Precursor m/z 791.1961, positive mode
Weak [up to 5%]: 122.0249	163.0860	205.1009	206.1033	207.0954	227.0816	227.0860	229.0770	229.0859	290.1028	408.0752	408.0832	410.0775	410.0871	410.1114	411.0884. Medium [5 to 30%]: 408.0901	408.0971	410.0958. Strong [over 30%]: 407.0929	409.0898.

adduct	[2M+Na]+
neutral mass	384.1023
formula	C16H21ClN4O3S
groups	tertiary amine, sulfonamide, benzene ring, piperidine, aryl chloride
smiles	CS(=O)(=O)NCC1CCCCN1Cc1nc(-c2cccc(Cl)c2)no1
instrument	Bruker timsTOF Pro 2
collision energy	stepped 20/40/60 eV
ccs	258.8
